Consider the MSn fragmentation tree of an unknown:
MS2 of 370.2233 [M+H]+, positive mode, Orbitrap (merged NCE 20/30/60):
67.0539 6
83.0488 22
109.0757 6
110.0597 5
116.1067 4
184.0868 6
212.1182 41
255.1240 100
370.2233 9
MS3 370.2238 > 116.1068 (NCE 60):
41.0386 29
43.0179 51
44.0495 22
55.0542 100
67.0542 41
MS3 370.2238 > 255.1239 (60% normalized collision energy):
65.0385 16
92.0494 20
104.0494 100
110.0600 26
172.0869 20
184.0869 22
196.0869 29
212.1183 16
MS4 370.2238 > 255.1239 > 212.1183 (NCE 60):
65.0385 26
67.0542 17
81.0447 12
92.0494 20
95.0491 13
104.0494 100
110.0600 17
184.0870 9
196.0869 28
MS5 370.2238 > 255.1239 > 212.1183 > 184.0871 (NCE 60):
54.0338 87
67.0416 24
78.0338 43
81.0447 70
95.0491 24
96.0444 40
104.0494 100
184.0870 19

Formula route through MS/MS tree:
C20H28N5O2+ -(C14H14N4O)-> C6H14NO+
C20H28N5O2+ -(C6H13NO)-> C14H15N4O+ -(CHNO)-> C13H14N3+ -(C2H4)-> C11H10N3+
formula	C20H27N5O2
smiles	CN(C(=O)N1CCC(c2nc(-c3ccccc3)n[nH]2)CC1)C1CCOCC1
